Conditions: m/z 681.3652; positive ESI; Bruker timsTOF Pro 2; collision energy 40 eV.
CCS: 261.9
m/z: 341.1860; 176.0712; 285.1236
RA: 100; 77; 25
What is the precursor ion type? [2M+H]+. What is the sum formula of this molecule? C20H24N2O3. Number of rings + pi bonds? 10. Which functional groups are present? amide, phenol, benzene ring. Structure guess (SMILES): CC(=O)NCc1ccc(C(=O)Nc2cc(C(C)(C)C)ccc2O)cc1.
